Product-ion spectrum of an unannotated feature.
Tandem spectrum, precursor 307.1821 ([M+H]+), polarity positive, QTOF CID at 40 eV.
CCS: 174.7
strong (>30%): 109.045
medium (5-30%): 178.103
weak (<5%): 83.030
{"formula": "C17H23FN2O2", "name": "1-[(4-fluorophenyl)methyl]-N-[(oxolan-2-yl)methyl]pyrrolidine-2-carboxamide", "smiles": "O=C(NCC1CCCO1)C1CCCN1Cc1ccc(F)cc1"}
